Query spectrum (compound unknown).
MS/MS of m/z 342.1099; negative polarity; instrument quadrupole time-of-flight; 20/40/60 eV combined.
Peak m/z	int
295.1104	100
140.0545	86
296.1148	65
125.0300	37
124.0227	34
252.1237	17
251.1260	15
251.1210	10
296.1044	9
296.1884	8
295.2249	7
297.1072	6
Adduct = [M-H]-
Formula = C17H17N3O5
Smiles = O=C(C)Nc1cccc(OCCNC(=O)c2ccc([N+](=O)[O-])cc2)c1
